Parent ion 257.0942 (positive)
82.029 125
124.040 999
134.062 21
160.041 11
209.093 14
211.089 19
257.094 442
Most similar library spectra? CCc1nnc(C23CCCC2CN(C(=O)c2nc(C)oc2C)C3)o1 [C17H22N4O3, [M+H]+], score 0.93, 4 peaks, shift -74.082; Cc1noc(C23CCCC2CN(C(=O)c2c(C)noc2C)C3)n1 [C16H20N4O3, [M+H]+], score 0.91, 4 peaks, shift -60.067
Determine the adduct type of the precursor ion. [M+H]+
Monoisotopic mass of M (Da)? 256.0859
Candidate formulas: C13H17ClO3 (+1.2 ppm), C9H18FO5P (-2.6 ppm), C11H13FN2O4 (+3.9 ppm), C7H18ClN4O2P (+5.2 ppm), C7H12N8OS (+5.6 ppm); 24 CHNOPSFCl formulas within 10 ppm
Which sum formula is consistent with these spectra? C11H13FN2O4
Structure, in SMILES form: Cc1noc(C)c1C(=O)N1CCC(F)(C(=O)O)C1
MS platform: Bruker timsTOF Pro 2
Energy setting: 20 eV
